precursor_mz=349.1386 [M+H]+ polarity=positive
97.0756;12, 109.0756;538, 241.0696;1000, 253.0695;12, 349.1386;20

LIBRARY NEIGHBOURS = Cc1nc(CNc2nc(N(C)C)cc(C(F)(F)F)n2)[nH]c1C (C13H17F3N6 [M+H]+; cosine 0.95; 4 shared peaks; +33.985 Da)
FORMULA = C16H15F3N6
FRAGMENTS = 241.0696 C10H8F3N4+, 109.0756 C6H9N2+
GROUPS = pyridine; pyrazole; pyrimidine; trifluoromethyl
SMILES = Cc1c(CNc2cc(C(F)(F)F)nc(-c3cccnc3)n2)cnn1C
INSTRUMENT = Orbitrap ID-X
COLLISION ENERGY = 45% (normalized)
